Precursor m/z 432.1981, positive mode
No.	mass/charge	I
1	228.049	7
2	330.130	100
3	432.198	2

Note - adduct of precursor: [M+H]+. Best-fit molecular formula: C24H27F2NO4. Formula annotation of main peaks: 330.130 C19H18F2NO2+. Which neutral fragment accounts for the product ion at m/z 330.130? C5H10O2. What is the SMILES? c1(C2C(C(=O)OCC3CCCO3)=C(C)NC3=C2C(=O)CC(C)(C)C3)ccc(F)c(F)c1. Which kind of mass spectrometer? Orbitrap ID-X. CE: NCE 15%.
